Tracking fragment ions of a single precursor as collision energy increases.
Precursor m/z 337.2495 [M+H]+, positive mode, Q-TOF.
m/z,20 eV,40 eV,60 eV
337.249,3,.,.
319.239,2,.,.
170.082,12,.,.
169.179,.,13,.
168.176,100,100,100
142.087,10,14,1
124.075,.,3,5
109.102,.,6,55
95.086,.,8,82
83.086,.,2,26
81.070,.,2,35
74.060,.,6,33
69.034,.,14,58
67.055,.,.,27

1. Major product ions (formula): 170.082 C8H12NO3+; 168.176 C11H22N+; 142.087 C7H12NO2+; 109.102 C8H13+; 95.086 C7H11+; 83.086 C6H11+; 81.070 C6H9+; 74.060 C3H8NO+
2. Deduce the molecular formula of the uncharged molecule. C19H32N2O3
3. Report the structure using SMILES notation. CC(O)C(NC(=O)C1CC1)C(=O)N1CCCC2(CCCCCC2)C1
